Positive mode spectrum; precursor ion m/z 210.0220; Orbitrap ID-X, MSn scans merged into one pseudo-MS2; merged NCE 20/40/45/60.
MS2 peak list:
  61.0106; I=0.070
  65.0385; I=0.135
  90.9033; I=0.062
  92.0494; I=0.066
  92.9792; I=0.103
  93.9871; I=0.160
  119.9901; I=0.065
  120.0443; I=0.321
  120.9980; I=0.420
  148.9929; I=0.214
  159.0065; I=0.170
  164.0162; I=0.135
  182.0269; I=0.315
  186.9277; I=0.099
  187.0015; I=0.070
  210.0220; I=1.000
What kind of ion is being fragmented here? [M+H]+. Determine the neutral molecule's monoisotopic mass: 209.0147. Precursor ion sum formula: C9H8NO3S+. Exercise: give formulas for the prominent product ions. 182.0269 C8H8NO2S+, 164.0162 C8H6NOS+, 148.9929 C7H3NOS+, 120.9980 C6H3NS+, 119.9901 C6H2NS+. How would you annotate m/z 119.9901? C6H2NS+. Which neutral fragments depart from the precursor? CO (carbon monoxide) to 182.0269, CH2O2 (formic acid (or H2O + CO)) to 164.0162. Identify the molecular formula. C9H7NO3S. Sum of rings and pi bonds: 7. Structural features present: carboxylic acid, methoxy, benzene ring. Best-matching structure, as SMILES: COc1ccc2c(C(=O)O)nsc2c1.
